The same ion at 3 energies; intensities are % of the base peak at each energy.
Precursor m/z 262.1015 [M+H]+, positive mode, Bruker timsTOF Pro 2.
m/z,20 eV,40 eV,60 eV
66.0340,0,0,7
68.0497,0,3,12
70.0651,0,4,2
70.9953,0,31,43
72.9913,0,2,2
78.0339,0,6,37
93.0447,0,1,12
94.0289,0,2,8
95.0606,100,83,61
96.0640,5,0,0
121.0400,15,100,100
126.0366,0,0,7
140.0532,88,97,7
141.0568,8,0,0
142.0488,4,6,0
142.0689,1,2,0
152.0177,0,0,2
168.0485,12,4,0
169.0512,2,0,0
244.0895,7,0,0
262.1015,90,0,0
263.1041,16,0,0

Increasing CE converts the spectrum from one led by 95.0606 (C5H7N2+) to one led by 121.0400 (C6H5N2O+).
Fragments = 168.0485 C8H10NOS+, 140.0532 C7H10NS+, 121.0400 C6H5N2O+, 95.0606 C5H7N2+, 93.0447 C5H5N2+, 78.0339 C5H4N+
Formula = C13H15N3OS
Smiles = CC(C)c1nc(CC(=O)Nc2cccnc2)cs1
